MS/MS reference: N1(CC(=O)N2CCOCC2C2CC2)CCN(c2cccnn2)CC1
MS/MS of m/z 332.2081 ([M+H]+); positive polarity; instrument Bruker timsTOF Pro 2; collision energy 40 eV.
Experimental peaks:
m/z|rel_int
80.0505|28
82.0658|65
96.0565|79
120.0564|24
122.0719|999
148.0875|673
177.1143|223
CCS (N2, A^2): 183.4
